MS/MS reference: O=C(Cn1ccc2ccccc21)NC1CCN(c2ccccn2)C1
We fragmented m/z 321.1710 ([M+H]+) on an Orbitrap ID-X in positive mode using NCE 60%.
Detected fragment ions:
96.044 (3)[C5H6NO+]  107.060 (11)[C6H7N2+]  119.060 (3)[C7H7N2+]  130.065 (100)[C9H8N+]  132.068 (4)[C8H8N2+]  145.076 (4)[C9H9N2+]  147.091 (12)[C9H11N2+]
